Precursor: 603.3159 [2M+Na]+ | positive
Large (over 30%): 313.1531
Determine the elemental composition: C16H22N2O3
Assigned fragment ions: 313.1531 C16H22N2NaO3+
Which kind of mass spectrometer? Bruker timsTOF Pro 2
Collision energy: 20 eV
Collision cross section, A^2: 242.1
